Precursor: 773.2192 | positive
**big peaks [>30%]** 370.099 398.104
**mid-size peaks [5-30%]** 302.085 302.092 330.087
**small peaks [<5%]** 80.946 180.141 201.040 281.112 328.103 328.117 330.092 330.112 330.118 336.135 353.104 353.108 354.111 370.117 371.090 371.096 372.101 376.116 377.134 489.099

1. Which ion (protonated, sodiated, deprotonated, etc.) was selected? [2M+Na]+
2. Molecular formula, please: C17H15F2N5O3
3. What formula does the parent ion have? C34H30F4N10NaO6+
4. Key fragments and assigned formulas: 302.085 C14H10F2N5O+
5. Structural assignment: COc1ccc(C(=O)Nc2cc(-n3cnnn3)ccc2C)c(OC(F)F)c1
6. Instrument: Bruker timsTOF Pro 2
7. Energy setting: 40 eV
8. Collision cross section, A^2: 267.8
